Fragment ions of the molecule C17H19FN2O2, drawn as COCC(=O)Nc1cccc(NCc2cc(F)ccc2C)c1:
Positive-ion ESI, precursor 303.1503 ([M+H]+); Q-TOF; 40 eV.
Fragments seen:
| m/z | rel. int. | ion |
|---|---|---|
| 77.039 | 4 | C6H5+ |
| 103.055 | 11 |  |
| 121.077 | 3 |  |
| 123.061 | 100 | C8H8F+ |
